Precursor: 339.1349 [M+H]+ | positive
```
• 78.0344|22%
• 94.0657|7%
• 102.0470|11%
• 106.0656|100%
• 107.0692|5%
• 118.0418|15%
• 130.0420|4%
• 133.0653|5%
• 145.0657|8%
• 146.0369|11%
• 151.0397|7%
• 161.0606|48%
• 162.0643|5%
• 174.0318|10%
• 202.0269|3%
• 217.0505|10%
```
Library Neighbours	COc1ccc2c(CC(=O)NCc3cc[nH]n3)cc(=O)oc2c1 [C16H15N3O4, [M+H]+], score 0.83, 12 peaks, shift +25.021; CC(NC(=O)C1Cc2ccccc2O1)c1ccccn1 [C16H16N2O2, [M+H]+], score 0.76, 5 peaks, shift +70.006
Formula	C19H18N2O4
Fragments	161.0606 C10H9O2+, 106.0656 C7H8N+, 78.0344 C5H4N+
Rdbe	12
Groups	amide, methoxy, benzene ring, pyridine
Smiles	COc1ccc2c(CC(=O)NCCc3ccccn3)cc(=O)oc2c1
Name	2-(7-methoxy-2-oxo-2H-chromen-4-yl)-N-[2-(pyridin-2-yl)ethyl]acetamide
Instrument	Bruker timsTOF Pro 2
Collision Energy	60 eV
Ccs	181.4
